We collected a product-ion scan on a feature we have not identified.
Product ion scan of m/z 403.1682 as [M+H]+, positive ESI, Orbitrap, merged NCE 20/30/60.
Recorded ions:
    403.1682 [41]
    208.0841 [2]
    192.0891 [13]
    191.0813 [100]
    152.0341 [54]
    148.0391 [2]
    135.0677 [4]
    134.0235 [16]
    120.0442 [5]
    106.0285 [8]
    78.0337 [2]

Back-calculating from [M+H]+, 403.1682 - 1.0073 yields a neutral mass of 402.1609 Da.
Candidates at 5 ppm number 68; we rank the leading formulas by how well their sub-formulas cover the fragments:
C13H22N8O7 -0.6 ppm, 100%
C21H26N2O4S -1.0 ppm, 100%
C15H27N6O3PS +1.6 ppm, 100%
C18H24F2N2O6 +1.7 ppm, 100%
The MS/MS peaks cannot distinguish C21H26N2O4S from C13H22N8O7. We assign C21H26N2O4S (-1.0 ppm error, RDBE 10).
Fragment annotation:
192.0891 C10H12N2O2+, loss of C11H15O2S
191.0813 C10H11N2O2+, loss of C11H16O2S
134.0235 C7H4NO2+, loss of C14H23NO2S
120.0442 C7H6NO+, loss of C14H21NO3S
106.0285 C6H4NO+, loss of C15H23NO3S
Taken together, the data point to Cc1c(C)c(C)c(S(=O)(=O)Nc2ccc3c(c2)C(=O)N(C)CCO3)c(C)c1C (C21H26N2O4S).
